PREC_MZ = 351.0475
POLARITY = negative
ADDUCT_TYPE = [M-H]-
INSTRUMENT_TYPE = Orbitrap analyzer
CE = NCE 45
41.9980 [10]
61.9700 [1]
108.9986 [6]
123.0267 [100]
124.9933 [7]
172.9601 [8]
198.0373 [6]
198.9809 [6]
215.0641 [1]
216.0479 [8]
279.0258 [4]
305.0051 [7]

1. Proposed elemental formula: C15H16N2O4S2
2. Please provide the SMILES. CCOC(=O)NS(=O)(=O)c1cnccc1Sc1cccc(C)c1
